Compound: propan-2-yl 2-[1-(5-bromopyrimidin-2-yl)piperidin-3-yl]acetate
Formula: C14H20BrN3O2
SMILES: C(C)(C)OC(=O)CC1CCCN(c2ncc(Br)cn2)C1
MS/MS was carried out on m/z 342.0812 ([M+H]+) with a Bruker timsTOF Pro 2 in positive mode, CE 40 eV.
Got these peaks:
idx|mass|int|ion
1|79.055|74|C6H7+
2|81.034|50|C5H5O+
3|81.070|137|C6H9+
4|83.050|77|C5H7O+
5|91.055|34|C7H7+
6|109.065|271|C7H9O+
7|173.966|117|C4H5BrN3+
8|185.966|524|C5H5BrN3+
9|199.982|359|C6H7BrN3+
10|211.982|117|C7H7BrN3+
11|225.997|161|C8H9BrN3+
12|237.998|100|C9H9BrN3+
13|240.014|153|C9H11BrN3+
14|252.013|31|C10H11BrN3+
15|254.028|151|C10H13BrN3+
16|264.013|95|C11H11BrN3+
17|282.024|999|C11H13BrN3O+
18|300.035|55|C11H15BrN3O2+
CCS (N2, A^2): 171.6
